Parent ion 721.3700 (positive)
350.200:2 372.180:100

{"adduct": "[2M+Na]+", "formula": "C20H23N5O", "fragments": "372.180 C20H23N5NaO+", "instrument": "Bruker timsTOF Pro 2", "collision_energy": "20 eV", "ccs": "267.5"}
